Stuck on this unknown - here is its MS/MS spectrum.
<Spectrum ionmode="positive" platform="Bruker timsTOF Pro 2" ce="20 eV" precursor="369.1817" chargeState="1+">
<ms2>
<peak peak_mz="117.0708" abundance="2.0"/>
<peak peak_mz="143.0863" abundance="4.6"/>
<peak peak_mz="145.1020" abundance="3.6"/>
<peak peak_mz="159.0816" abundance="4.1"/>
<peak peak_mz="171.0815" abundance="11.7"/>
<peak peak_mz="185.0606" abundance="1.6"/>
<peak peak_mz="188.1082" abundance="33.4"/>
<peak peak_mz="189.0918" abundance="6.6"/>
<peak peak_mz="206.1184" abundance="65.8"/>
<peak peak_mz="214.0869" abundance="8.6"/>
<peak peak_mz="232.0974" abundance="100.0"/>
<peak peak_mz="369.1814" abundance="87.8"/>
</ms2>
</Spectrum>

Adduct [M+H]+ -> M = 369.1817 - 1.0073 = 368.1744 Da
Within 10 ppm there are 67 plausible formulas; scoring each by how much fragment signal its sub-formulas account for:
C14H24N8O2S +0.4 ppm, 100%
C18H25FN2O5 -0.9 ppm, 96%
C21H24N2O4 +2.2 ppm, 100%
C16H25ClN6O2 +4.5 ppm, 99%
C15H25N6O3P +5.0 ppm, 100%
Equal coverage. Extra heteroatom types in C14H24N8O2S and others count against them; C21H24N2O4 stands (+2.2 ppm, RDBE 11).
Breaking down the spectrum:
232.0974 C13H14NO3+, loss of C8H11NO
214.0869 C13H12NO2+, loss of C8H13NO2
206.1184 C12H16NO2+, loss of C9H9NO2
189.0918 C12H13O2+, loss of C9H12N2O2
188.1082 C12H14NO+, loss of C9H11NO3
171.0815 C12H11O+, loss of C9H14N2O3
159.0816 C11H11O+, loss of C10H14N2O3
145.1020 C11H13+, loss of C10H12N2O4
143.0863 C11H11+, loss of C10H14N2O4
Fragment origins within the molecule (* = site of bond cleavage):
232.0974 *C(=O)N1CCC(c2ccccc2C(=O)O)CC1
214.0869 *C(=O)c1ccccc1C1CCN(C(*)=O)CC1
206.1184 *N1CCC(c2ccccc2C(=O)O)CC1
189.0918 *CCC(CC*)c1ccccc1C(=O)O
Candidate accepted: O=C(O)c1ccccc1C1CCN(C(=O)NCCc2cccc(O)c2)CC1, C21H24N2O4.
